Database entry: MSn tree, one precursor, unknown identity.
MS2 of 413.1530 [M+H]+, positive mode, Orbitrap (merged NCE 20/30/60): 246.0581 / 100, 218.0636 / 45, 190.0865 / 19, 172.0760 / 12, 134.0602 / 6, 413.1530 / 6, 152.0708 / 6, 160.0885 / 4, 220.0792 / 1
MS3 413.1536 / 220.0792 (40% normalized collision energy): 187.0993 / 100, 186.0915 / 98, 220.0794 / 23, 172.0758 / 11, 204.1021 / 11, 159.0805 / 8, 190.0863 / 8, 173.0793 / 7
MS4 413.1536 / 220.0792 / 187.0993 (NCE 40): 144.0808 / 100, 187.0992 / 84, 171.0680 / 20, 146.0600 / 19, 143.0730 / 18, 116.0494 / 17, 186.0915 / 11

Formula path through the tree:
C22H25N2O4S+, minus C10H11NO3 gives C12H14NOS+, minus HS gives C12H13NO+
Q: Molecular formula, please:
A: C22H24N2O4S
Q: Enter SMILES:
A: CCOC(=O)c1c(C)[nH]c(C(=O)CSc2cc(C)c3ccc(OC)cc3n2)c1C
